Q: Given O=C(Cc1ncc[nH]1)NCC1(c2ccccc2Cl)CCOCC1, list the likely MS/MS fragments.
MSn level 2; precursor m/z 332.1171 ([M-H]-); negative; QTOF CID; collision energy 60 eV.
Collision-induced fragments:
**strong, > 30 %** 79.0296, 81.0457, 107.0260, 141.0698
**medium, 5–30 %** 130.0621, 130.0657, 157.0666, 159.0800, 172.0768, 182.0609
**weak, ≤ 5 %** 103.0556
Collision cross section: 172.4
